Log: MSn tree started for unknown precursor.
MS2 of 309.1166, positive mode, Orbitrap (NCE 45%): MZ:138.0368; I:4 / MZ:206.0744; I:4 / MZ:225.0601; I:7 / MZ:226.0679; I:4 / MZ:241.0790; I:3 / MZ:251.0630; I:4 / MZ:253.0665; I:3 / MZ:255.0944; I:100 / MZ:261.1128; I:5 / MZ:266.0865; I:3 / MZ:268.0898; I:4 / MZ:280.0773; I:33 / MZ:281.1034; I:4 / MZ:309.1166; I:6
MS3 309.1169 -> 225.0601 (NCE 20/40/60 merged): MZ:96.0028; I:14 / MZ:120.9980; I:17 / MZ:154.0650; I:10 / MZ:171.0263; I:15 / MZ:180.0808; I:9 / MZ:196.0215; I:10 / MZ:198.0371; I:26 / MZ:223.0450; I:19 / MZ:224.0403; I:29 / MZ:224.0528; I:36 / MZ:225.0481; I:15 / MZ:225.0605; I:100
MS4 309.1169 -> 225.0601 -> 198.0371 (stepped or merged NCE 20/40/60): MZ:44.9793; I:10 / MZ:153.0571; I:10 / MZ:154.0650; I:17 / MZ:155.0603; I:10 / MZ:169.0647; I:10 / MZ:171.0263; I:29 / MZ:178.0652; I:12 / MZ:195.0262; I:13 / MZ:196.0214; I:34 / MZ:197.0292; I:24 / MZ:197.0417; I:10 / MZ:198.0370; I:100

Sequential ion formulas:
C17H17N4S+ -(C3H6N3)-> C14H11NS+ -(C2H3)-> C12H8NS+
Question: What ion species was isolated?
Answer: [M+H]+
Question: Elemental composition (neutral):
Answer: C17H16N4S
Question: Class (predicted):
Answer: Organoheterocyclic compounds > Thienodiazepines
Question: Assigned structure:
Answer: C1N=C(c2ccccc2)c2cc(CC)sc2-n2c(C)nnc21
Question: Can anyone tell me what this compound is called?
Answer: Deschloroetizolam
